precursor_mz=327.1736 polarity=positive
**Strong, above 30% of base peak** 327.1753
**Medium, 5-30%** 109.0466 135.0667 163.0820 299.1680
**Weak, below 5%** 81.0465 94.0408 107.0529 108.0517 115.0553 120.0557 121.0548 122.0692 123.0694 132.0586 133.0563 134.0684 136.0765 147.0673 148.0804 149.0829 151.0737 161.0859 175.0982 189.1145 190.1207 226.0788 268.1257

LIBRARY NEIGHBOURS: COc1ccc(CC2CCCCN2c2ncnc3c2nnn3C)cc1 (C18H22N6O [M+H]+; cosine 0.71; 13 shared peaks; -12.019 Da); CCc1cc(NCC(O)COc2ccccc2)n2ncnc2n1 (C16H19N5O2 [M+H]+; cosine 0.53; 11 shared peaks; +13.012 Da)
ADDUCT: [M+H]+
FORMULA: C17H19FN6
FRAGMENTS: 163.0820 C10H10FN+, 109.0466 C7H6F+
SMILES: Cn1nnc2c(N3CCCCC3Cc3ccccc3F)ncnc21
INSTRUMENT: Bruker timsTOF Pro 2
COLLISION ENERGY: stepped 20/40/60 eV
CCS: 170.2
